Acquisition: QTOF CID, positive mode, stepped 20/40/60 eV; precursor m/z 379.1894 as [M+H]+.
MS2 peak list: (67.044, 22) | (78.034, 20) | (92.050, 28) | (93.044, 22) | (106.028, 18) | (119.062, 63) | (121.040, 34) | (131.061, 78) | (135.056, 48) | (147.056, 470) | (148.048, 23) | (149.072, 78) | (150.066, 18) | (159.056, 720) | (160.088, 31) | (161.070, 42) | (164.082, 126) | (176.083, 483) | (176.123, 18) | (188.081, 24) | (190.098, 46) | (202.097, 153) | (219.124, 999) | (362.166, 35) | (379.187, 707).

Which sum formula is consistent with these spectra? C20H22N6O2
Compound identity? 2-{4-[(3-methyl-4-oxo-3,4-dihydroquinazolin-2-yl)methyl]piperazin-1-yl}pyridine-3-carboxamide
Identify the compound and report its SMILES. Cn1c(CN2CCN(c3ncccc3C(N)=O)CC2)nc2ccccc2c1=O
